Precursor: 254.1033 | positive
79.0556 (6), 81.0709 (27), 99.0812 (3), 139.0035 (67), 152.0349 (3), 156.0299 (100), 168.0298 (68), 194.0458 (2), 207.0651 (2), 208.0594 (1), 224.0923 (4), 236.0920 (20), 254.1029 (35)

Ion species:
[M+H]+
Molecular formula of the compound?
C12H15NO5
Identify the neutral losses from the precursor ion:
H2O (water) to 236.0920
What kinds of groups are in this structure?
carboxylic acid; amide; furan
Annotation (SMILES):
O=C(O)c1ccc(C(=O)NCCC2CCCO2)o1
Which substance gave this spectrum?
5-{[2-(oxolan-2-yl)ethyl]carbamoyl}furan-2-carboxylic acid
MS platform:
Bruker timsTOF Pro 2
Which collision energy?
20 eV
